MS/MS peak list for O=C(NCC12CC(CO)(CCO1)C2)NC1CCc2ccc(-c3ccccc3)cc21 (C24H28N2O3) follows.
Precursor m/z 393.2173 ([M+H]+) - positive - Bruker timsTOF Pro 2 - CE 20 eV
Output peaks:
+++, over 30%: 158.118
++, 5 to 30%: 140.108	193.102	201.124	393.218
+, up to 5%: 123.081	128.108
